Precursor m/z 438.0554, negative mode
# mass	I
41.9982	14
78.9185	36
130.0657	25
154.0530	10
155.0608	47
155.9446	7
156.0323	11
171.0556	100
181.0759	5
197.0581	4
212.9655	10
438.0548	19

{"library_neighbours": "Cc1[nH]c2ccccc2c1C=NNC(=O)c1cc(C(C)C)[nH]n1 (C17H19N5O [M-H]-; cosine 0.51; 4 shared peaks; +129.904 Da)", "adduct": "[M-H]-", "formula": "C20H18BrN5O2", "fragments": "130.0657 C9H8N-, 78.9185 Br-, 41.9982 CNO-", "groups": "amide; benzene ring; pyridine; indole; aryl bromide", "smiles": "Cc1ccc2[nH]c(-c3nc(CCN(C)C(=O)c4cncc(Br)c4)no3)cc2c1", "name": "5-BROMO-N-METHYL-N-{2-[5-(5-METHYL-1H-INDOL-2-YL)-1,2,4-OXADIAZOL-3-YL]ETHYL}PYRIDINE-3-CARBOXAMIDE", "instrument": "Orbitrap ID-X, MSn scans merged into one pseudo-MS2", "collision_energy": "stepped or merged NCE 20/40/45/60"}
